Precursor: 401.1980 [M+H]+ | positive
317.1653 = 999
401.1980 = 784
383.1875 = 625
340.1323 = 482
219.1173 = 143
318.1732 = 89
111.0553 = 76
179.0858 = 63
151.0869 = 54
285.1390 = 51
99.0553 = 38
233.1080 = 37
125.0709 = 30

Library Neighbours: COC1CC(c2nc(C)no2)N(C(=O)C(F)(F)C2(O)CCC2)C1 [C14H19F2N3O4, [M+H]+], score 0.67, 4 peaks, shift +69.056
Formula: C24H24N4O2
Fragments: 383.1875 C24H23N4O+; 340.1323 C23H18NO2+; 317.1653 C21H21N2O+
Neutral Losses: H2O (water) to 383.1875
Smiles: c1(CO)cc(-c2ccccc2)cc(C2(C(C)C)C(C#N)=C(N)Oc3n[nH]c(C)c32)c1
Name: SHIN1
Instrument: Orbitrap ID-X
Collision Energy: NCE 20%
